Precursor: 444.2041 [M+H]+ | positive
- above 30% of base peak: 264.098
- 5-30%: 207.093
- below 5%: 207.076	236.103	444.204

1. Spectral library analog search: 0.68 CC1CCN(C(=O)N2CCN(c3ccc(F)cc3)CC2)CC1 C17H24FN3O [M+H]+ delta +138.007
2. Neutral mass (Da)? 443.1969
3. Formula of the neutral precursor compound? C22H26FN5O4
4. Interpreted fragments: 264.098 C12H14N3O4+; 207.093 C11H12FN2O+; 207.076 C10H11N2O3+
5. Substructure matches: amide, methoxy, aniline nitrogen, benzene ring, piperazine, pyrimidine, aryl fluoride
6. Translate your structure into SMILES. C(COC)n1c(C(=O)N2CCN(c3ccccc3F)CC2)cc2c(=O)n(C)c(=O)n(C)c21
7. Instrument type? Orbitrap ID-X
8. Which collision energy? 30% (normalized)
